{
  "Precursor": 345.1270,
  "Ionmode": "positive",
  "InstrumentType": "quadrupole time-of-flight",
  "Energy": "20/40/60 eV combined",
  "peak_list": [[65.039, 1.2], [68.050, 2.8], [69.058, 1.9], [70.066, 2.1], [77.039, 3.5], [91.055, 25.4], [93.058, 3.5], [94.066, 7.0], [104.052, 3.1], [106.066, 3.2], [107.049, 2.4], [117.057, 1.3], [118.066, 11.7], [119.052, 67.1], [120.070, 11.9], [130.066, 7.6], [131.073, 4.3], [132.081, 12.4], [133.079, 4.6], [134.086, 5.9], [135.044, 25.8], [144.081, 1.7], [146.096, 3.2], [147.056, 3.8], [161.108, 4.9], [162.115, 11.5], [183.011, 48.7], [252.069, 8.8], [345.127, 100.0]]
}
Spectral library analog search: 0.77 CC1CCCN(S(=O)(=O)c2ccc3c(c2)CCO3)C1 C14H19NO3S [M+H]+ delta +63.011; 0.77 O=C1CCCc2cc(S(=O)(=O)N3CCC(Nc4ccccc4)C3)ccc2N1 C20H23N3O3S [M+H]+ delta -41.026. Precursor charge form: [M+H]+. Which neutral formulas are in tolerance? C18H20N2O3S (+0.8 ppm), C14H19F2N4O2P (-4.8 ppm), C20H21ClO3 (+5.2 ppm); 80 CHNOPSFCl formulas within 10 ppm. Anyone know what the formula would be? C18H20N2O3S. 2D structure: O=S(=O)(c1ccc2c(c1)CCO2)N1CCC(Nc2ccccc2)C1. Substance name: 1-(2,3-dihydro-1-benzofuran-5-sulfonyl)-N-phenylpyrrolidin-3-amine.
